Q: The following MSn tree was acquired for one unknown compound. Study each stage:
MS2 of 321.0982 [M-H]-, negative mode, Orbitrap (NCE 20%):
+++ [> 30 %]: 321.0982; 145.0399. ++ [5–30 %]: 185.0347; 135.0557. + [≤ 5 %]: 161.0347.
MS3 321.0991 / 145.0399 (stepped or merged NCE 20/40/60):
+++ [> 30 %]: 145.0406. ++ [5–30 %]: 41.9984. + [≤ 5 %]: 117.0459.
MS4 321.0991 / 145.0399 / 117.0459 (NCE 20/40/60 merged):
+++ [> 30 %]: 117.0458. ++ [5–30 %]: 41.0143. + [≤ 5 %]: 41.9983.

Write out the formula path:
C17H13N4O3-, minus C9H8N2O2 gives C8H5N2O-, minus CO gives C7H5N2-
FORMULA: C17H14N4O3
SMILES: O=C(Cn1cnc2ccccc2c1=O)NNC(=O)c1ccccc1
